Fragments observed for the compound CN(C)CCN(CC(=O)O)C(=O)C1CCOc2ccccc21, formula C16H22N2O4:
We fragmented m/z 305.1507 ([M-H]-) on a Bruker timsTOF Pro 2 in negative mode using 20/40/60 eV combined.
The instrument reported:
131.050|4(C9H7O-)  133.066|6(C9H9O-)  145.098|100(C6H13N2O2-)  159.045|9(C10H7O2-)  159.082|7  190.088|3(C11H12NO2-)  216.103|3(C13H14NO2-)  261.161|13(C15H21N2O2-)  305.150|12(C16H21N2O4-)
Collision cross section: 188.2
